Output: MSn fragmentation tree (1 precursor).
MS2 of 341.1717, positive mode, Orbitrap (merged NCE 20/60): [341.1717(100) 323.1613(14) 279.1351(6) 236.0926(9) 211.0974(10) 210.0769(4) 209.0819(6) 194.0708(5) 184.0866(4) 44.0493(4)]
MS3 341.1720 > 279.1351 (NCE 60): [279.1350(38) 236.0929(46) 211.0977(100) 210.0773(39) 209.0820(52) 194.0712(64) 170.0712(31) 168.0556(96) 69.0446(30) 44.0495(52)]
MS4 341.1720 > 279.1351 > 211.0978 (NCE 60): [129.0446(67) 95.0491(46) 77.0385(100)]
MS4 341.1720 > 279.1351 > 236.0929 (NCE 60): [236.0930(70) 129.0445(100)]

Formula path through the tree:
C17H21N6O2+ -(C2H6O2)-> C15H15N6+ -(C2H5N)-> C13H10N5+
1. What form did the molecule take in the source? [M+H]+
2. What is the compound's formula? C17H20N6O2
3. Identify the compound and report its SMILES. OCCNc1nc(N2CCOCC2)c2cnn(-c3ccccc3)c2n1
